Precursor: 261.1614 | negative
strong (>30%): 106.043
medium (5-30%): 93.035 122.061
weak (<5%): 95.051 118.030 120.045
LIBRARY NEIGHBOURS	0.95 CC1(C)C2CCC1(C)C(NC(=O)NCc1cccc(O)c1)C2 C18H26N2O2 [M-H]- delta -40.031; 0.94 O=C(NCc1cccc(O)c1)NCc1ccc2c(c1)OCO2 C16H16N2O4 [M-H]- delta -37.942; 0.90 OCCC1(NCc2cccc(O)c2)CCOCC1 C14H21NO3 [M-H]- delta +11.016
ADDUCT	[M-H]-
FORMULA	C15H22N2O2
FRAGMENTS	122.061 C7H8NO-, 106.043 C7H6O-, 93.035 C6H5O-
SMILES	C1CC1(CNC(=O)NCc1cccc(O)c1)C(C)C
INSTRUMENT	Bruker timsTOF Pro 2
COLLISION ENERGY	60 eV
CCS	163.0
